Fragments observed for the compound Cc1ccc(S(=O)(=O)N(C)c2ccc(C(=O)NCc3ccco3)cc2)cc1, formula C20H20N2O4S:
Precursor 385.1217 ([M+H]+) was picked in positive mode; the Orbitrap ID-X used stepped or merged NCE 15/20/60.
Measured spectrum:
m/z: 53.038; Int: 0.09 | m/z: 81.033; Int: 0.64 | m/z: 105.057; Int: 0.11 | m/z: 119.060; Int: 0.03 | m/z: 132.044; Int: 0.12 | m/z: 133.052; Int: 0.20 | m/z: 288.069; Int: 1.00 | m/z: 385.122; Int: 0.11
